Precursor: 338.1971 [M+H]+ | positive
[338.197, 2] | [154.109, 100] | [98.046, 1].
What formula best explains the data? C19H23N5O
Elemental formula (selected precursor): C19H24N5O+
Major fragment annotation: 154.109 C6H12N5+
Ring/double-bond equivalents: 11
Structural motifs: benzene ring
Compound: N-[4-(benzyloxy)benzyl]-2-butyl-2H-tetrazol-5-amine
Which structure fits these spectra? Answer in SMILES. C(C)CCn1nnc(NCc2ccc(OCc3ccccc3)cc2)n1
MS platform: Orbitrap ID-X
Collision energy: 15% (normalized)
